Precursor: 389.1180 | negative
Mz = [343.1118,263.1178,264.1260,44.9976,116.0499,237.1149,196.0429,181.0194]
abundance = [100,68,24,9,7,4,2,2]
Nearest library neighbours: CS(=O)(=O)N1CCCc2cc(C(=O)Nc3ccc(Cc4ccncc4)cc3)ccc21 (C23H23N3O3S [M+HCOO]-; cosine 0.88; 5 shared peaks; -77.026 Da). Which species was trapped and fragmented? [M+HCOO]-. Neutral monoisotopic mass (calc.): 344.1195. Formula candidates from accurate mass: C18H20N2O3S (+1.0 ppm), C15H21FN2O4S (-2.4 ppm), C14H24F3O2PS (+3.3 ppm), C15H27ClF2S2 (-3.7 ppm), C16H25O4PS (-3.8 ppm); 41 CHNOPSFCl formulas within 5 ppm. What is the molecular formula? C18H20N2O3S. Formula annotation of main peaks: 343.1118 C18H19N2O3S-, 263.1178 C17H15N2O-, 116.0499 C8H6N-. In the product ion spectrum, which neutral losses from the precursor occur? CH2O2 (formic acid from the adduct) to 343.1118. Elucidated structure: CCc1ccc(NC(=O)c2ccc3c(c2)CCN3S(C)(=O)=O)cc1. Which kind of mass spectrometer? Orbitrap ID-X. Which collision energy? stepped or merged NCE 15/20/60.
